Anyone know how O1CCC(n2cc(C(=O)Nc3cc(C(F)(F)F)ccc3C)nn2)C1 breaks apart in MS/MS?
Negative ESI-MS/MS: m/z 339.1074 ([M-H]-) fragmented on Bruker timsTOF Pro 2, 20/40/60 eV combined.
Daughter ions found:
x <- c(110.0611, 138.0669, 154.0476, 174.0539, 178.0473, 184.0379, 197.0462, 198.0538, 200.0337, 224.0339, 225.0327, 240.0518, 311.1020)
intensity <- c(2, 2, 34, 100, 5, 3, 9, 27, 3, 7, 5, 2, 14)
CCS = 182.7
